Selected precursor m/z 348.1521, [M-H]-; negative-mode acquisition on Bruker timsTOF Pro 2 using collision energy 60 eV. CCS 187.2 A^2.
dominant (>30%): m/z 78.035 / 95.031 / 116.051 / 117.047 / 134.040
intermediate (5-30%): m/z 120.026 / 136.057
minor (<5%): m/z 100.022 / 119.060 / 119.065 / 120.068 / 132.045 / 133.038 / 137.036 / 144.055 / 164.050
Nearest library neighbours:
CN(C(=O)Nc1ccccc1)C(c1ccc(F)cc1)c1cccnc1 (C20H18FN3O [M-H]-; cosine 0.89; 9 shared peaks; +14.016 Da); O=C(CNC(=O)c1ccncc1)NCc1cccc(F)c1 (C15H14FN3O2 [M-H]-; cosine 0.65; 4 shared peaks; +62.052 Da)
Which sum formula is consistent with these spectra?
C21H20FN3O
Give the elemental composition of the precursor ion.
C21H19FN3O-
Give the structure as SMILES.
Cc1ccccc1NC(=O)N(C)C(c1ccc(F)cc1)c1cccnc1
What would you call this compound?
3-[(4-fluorophenyl)(pyridin-3-yl)methyl]-3-methyl-1-(2-methylphenyl)urea
